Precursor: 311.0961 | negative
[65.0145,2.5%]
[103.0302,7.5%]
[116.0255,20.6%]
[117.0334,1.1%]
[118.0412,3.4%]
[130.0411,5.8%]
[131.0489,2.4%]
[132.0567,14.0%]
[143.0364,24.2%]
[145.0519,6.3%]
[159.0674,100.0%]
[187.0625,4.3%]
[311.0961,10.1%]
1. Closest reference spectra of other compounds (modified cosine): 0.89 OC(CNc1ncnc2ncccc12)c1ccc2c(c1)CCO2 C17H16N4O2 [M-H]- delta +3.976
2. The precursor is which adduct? [M-H]-
3. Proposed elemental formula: C16H16N4OS
4. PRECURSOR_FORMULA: C16H15N4OS-
5. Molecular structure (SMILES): CSc1ccc(C(O)CNc2ncnc3ncccc23)cc1
6. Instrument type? Orbitrap ID-X, MSn scans merged into one pseudo-MS2
7. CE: stepped or merged NCE 20/30/40/60
